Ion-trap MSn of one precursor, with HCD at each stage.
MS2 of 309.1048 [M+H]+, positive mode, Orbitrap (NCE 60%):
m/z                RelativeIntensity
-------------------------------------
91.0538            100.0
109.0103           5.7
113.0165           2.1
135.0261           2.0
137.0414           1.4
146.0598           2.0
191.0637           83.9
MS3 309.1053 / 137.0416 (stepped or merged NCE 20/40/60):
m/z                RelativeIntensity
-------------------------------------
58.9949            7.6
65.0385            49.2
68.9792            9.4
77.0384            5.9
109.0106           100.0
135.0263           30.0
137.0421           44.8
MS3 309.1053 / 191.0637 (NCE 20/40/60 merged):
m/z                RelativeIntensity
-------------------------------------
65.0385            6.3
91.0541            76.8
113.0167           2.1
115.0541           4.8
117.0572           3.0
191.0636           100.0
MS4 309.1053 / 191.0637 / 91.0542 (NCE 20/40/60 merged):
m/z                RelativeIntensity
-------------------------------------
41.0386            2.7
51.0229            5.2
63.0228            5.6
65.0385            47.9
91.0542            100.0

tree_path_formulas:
C18H17N2OS+, minus C8H6O gives C10H11N2S+, minus C3H4N2S gives C7H7+
Elemental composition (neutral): C18H16N2OS. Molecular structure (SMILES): s1c(Cc2ccccc2)cnc1NC(=O)Cc1ccccc1. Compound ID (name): N-(5-benzyl-1,3-thiazol-2-yl)-2-phenylacetamide.
